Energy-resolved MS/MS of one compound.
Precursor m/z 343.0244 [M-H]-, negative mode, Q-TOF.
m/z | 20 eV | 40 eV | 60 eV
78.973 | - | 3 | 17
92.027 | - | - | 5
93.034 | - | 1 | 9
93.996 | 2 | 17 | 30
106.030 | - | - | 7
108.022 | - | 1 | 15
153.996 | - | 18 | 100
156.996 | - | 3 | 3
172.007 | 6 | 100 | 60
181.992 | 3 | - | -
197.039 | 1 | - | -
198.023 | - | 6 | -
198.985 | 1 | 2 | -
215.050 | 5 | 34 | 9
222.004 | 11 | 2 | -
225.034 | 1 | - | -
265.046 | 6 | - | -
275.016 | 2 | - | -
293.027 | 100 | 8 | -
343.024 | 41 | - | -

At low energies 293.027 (C9H13N2O5S2-) dominates the spectrum; 153.996 (C6H4NO2S-) does so at high energies.
Give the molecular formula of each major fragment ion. 293.027 C9H13N2O5S2-, 222.004 C7H6F2NO3S-, 215.050 C8H11N2O3S-, 172.007 C6H6NO3S-, 153.996 C6H4NO2S-, 93.996 CH4NO2S-, 78.973 HNO2S-. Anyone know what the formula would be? C10H14F2N2O5S2. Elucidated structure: CS(=O)(=O)NCCNS(=O)(=O)c1ccccc1OC(F)F.
